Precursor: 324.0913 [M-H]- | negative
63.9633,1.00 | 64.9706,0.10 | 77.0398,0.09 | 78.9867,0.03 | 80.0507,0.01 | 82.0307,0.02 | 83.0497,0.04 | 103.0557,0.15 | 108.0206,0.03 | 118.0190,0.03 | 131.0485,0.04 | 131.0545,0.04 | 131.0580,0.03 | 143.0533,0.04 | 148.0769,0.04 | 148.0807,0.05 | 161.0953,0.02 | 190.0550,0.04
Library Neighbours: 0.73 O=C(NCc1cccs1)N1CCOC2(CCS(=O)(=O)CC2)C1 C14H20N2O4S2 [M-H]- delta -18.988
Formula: C15H19NO5S
Groups: carboxylic acid; amide; sulfone; benzene ring
Smiles: O=C(O)c1ccc(CCC(=O)NC2CCS(=O)(=O)CC2)cc1
Instrument: Bruker timsTOF Pro 2
Collision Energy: 60 eV
Ccs: 174.7
